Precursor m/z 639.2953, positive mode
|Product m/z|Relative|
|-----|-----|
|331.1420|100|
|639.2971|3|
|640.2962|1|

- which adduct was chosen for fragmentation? [2M+Na]+
- Calculate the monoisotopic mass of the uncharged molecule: 308.1525
- Which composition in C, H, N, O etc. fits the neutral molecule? C19H20N2O2
- Annotate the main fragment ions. 331.1420 C19H20N2NaO2+
- Instrument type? Bruker timsTOF Pro 2
- Energy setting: 20 eV
- Collision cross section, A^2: 255.2
